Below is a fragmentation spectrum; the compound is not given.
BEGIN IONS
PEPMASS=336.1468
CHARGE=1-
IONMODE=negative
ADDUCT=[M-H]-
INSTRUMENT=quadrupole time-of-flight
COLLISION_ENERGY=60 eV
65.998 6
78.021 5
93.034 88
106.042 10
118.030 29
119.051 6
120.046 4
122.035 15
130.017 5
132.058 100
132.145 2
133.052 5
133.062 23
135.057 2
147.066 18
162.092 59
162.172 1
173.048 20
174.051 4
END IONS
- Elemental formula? C18H19N5O2
- Assigned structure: Cc1nc2ccc(NC(=O)N3CCCC3c3ccc(O)cc3)cn2n1
- What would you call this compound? 2-(4-hydroxyphenyl)-N-{2-methyl-[1,2,4]triazolo[1,5-a]pyridin-6-yl}pyrrolidine-1-carboxamide
